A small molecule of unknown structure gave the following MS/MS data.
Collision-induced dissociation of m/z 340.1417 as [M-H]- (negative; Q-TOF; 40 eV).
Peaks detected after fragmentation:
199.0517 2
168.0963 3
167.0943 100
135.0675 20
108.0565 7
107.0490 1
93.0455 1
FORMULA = C17H19N5O3
SMILES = COC1CN(C(=O)CN2Cc3ccccc3C2=O)CC1c1c[nH]nn1
